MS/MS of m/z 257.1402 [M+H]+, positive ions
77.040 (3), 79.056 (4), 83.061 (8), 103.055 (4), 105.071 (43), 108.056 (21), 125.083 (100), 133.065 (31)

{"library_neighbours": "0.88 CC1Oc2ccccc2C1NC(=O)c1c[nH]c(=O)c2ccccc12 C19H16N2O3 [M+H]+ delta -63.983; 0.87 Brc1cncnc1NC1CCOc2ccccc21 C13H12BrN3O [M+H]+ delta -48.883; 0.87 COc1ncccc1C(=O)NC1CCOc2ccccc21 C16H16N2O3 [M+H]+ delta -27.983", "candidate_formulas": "C6H18ClFN8 (+0.9 ppm), C14H16N4O (+2.0 ppm), C10H21FO6 (+2.8 ppm), C13H21ClN2O (-5.1 ppm), C11H22F2O2S (+8.1 ppm); 14 CHNOPSFCl formulas within 10 ppm", "formula": "C14H16N4O", "groups": "benzene ring, pyrimidine", "smiles": "C1COc2ccccc2C1Nc1cc(C)nc(N)n1", "name": "N4-(3,4-dihydro-2H-1-benzopyran-4-yl)-6-methylpyrimidine-2,4-diamine", "instrument": "Bruker timsTOF Pro 2", "collision_energy": "40 eV", "ccs": "164.5"}
